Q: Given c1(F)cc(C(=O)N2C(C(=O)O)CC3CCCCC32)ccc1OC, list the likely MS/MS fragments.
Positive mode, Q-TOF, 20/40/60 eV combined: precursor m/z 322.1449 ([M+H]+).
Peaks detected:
{m=77.039;h=4[C6H5+] m=95.029;h=9[C6H4F+] m=110.017;h=5[C6H3FO+] m=124.113;h=8[C8H14N+] m=125.040;h=10[C7H6FO+] m=153.036;h=100[C8H6FO2+] m=276.140;h=3[C16H19FNO2+] m=322.146;h=6[C17H21FNO4+]}
